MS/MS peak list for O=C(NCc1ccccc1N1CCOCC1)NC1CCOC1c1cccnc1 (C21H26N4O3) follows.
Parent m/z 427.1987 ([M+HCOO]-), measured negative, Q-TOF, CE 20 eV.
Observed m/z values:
MAJOR, above 30% of base peak at m/z 263.1504, 381.1911 [C21H25N4O3-].
MODERATE, 5-30% at m/z 234.1218, 234.1289, 308.1394 [C18H18N3O2-], 427.2010.
CCS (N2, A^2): 204.8
